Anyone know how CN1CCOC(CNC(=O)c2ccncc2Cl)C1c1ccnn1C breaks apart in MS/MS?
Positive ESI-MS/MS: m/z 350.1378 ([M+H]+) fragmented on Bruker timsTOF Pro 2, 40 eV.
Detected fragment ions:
m/z       Int.      annotation
=============================
83.0595   22        C4H7N2+
86.0572   13
95.0616   11        C5H7N2+
112.0763  100       C6H10NO+
121.0767  11        C7H9N2+
123.0894  13
125.0716  94        C6H9N2O+
137.0717  47        C7H9N2O+
139.9899  83        C6H3ClNO+
215.0969  22
230.1144  13
254.0644  21
Collision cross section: 199.5
